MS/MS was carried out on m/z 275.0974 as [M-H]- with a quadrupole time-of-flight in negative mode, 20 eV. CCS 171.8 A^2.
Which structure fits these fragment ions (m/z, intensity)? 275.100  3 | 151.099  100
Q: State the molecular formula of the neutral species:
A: C13H16N4OS
Q: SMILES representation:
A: c1ccc(CC(=O)N2CCCCC2c2nc[nH]n2)s1
